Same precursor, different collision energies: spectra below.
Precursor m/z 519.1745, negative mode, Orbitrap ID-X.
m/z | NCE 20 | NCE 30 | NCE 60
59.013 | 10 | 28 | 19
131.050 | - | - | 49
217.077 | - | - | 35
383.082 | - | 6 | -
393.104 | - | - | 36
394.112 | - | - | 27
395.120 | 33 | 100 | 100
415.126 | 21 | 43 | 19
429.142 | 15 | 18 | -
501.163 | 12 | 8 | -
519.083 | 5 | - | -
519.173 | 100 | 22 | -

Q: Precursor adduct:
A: [M-H]-
Q: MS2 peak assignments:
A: 501.163 C26H24F3N2O5-, 131.050 C9H7O-, 59.013 C2H3O2-
Q: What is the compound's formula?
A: C26H27F3N2O6
Q: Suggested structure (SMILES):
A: C(C(O)CO)n1c(C(C)(C)CO)cc2cc(NC(=O)C3(c4ccc5c(c4)OC(F)(F)O5)CC3)c(F)cc21
Q: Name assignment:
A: Tezacaftor
